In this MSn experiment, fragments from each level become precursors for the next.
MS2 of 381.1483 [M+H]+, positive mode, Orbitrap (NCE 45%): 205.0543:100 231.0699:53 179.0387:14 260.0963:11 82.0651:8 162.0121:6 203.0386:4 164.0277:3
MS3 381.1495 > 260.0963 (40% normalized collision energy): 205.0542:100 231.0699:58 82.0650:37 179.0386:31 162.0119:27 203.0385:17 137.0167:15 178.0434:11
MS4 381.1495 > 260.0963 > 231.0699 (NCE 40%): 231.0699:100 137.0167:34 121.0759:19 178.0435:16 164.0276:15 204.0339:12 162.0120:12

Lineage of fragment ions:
C19H21N6OS+ -(C7H7NO)-> C12H14N5S+ -(CH3N)-> C11H11N4S+
FORMULA: C19H20N6OS
SMILES: O=C(CN1CCN(c2ccnc(-c3nccs3)n2)CC1)Nc1ccccc1
